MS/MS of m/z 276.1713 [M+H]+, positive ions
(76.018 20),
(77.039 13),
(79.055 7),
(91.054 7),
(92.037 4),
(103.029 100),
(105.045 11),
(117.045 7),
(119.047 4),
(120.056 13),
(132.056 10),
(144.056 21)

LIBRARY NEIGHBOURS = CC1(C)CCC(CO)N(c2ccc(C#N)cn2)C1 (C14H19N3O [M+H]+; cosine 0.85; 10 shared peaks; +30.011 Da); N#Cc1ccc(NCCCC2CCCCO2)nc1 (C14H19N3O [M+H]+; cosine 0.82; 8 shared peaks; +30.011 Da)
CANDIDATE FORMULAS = C8H21N9S (-0.1 ppm), C15H21N3O2 (+2.3 ppm), C10H21F4N3O (+7.1 ppm); 9 CHNOPSFCl formulas within 10 ppm
FORMULA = C15H21N3O2
FRAGMENTS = 144.056 C8H6N3+; 132.056 C7H6N3+; 120.056 C6H6N3+; 105.045 C6H5N2+; 103.029 C6H3N2+; 79.055 C6H7+; 77.039 C6H5+; 76.018 C5H2N+
SMILES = N#Cc1ccc(NC(CO)C(O)C2CCCCC2)nc1
INSTRUMENT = Bruker timsTOF Pro 2
COLLISION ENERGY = 60 eV
CCS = 171.6
